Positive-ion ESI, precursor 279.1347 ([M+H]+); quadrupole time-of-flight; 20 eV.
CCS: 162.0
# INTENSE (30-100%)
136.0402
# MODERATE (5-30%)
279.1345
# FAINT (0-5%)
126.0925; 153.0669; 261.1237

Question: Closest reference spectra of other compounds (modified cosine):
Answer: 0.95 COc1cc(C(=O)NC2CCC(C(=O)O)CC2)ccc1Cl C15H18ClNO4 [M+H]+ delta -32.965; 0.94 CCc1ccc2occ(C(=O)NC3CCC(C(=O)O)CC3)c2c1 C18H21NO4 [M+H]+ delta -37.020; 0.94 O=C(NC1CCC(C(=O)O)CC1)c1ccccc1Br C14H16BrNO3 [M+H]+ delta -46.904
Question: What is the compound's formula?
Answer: C14H18N2O4
Question: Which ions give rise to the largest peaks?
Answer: 153.0669 C7H9N2O2+; 136.0402 C7H6NO2+
Question: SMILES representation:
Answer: COc1ncccc1C(=O)NC1CCC(C(=O)O)CC1
